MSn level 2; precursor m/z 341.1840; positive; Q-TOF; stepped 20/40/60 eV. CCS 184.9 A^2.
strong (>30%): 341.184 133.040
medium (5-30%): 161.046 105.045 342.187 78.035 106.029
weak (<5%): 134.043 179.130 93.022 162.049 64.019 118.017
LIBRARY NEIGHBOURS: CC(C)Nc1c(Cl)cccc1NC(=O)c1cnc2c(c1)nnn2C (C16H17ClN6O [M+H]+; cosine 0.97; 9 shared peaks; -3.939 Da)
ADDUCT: [M+H]+
FORMULA: C16H20N8O
FRAGMENTS: 161.046 C7H5N4O+; 105.045 C6H5N2+; 78.035 C5H4N+
NAME: 4-(5-ethyl-1H-1,2,4-triazol-3-yl)-1-{3-methyl-3H-[1,2,3]triazolo[4,5-b]pyridine-6-carbonyl}piperidine
SMILES: CCc1nc(C2CCN(C(=O)c3cnc4c(c3)nnn4C)CC2)n[nH]1
